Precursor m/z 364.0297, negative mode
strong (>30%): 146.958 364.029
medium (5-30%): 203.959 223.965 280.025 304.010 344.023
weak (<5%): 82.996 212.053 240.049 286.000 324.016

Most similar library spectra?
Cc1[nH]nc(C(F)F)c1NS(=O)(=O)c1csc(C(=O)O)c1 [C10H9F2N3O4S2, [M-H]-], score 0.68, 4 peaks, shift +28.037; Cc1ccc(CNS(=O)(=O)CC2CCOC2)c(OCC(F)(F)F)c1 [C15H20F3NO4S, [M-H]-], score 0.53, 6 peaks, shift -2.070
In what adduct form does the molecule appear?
[M-H]-
Mass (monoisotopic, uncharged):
365.0367
Assigned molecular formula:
C14H14F3NO3S2
Deduced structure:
Cc1ccc(CNS(=O)(=O)c2ccsc2)c(OCC(F)(F)F)c1
Compound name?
N-{[4-methyl-2-(2,2,2-trifluoroethoxy)phenyl]methyl}thiophene-3-sulfonamide
Which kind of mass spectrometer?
Bruker timsTOF Pro 2
CE:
20 eV
Collision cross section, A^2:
174.5
